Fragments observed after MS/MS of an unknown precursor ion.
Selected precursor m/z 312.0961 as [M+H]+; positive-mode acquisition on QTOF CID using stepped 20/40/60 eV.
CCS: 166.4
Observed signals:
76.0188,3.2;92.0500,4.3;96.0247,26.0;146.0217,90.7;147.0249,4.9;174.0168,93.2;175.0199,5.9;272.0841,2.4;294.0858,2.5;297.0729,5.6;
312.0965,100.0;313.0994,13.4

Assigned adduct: [M+H]+. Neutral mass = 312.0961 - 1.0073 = 311.0888 Da.
53 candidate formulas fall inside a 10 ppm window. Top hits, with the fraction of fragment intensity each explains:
C7H12F3N9S -0.1 ppm, 94%
C9H10FN9O3 -0.8 ppm, 94%
C14H12F3N3O2 +2.1 ppm, 94%
C7H9F4N9O +7.1 ppm, 94%
Product-ion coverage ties C14H12F3N3O2 with C7H12F3N9S; formula assigned as C14H12F3N3O2 (+2.1 ppm, RDBE 9).
Here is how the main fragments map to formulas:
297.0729 C13H10F3N3O2+, loss of a methyl radical (CH3)
174.0168 C7H3F3NO+, loss of C7H10N2O
146.0217 C6H3F3N+, loss of C8H10N2O2
92.0500 C6H6N+, loss of C8H7F3N2O2
Which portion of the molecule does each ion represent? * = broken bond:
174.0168 *C(=O)c1cccnc1C(F)(F)F
146.0217 *c1cccnc1C(F)(F)F
92.0500 *c1cc(C)cnc1*
Confirmed: c1nc(OC)c(NC(=O)c2cccnc2C(F)(F)F)cc1C (C14H12F3N3O2).
